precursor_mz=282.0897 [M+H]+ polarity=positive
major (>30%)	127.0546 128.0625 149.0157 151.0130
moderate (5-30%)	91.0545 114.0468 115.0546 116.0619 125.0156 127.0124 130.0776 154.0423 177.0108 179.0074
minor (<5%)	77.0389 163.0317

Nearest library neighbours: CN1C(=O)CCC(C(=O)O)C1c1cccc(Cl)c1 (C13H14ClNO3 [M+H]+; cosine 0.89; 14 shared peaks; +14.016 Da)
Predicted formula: C14H16ClNO3
Give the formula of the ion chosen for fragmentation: C14H17ClNO3+
Determine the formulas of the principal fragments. 149.0157 C9H6Cl+; 128.0625 C10H8+; 127.0546 C10H7+
The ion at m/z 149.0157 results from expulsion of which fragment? C5H11NO3
Structure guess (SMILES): COC(=O)C1CCC(=O)N(C)C1c1cccc(Cl)c1
Which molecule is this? methyl 2-(3-chlorophenyl)-1-methyl-6-oxopiperidine-3-carboxylate
Instrument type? Bruker timsTOF Pro 2
Collision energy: 60 eV
Collision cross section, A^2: 164.0
